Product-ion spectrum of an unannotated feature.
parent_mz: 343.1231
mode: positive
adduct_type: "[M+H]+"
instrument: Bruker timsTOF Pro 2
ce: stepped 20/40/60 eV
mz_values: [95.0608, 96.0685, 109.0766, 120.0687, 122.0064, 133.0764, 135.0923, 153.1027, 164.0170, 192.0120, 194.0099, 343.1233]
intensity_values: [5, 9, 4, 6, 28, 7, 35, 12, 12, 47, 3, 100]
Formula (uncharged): C17H18N4O2S
Best-matching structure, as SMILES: Cc1cn2c(n1)CCC(NC(=O)c1ccc3c(c1)NC(=O)CS3)C2
